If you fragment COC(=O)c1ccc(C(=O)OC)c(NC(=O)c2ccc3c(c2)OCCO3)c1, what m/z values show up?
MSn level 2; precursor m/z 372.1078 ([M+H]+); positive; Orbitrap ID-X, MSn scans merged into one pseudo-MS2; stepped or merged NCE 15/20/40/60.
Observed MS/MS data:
51.0229 7
55.0178 11
77.0385 5
79.0177 8
79.0541 8
95.0490 2
107.0126 38
135.0439 2
153.0545 7
163.0389 100
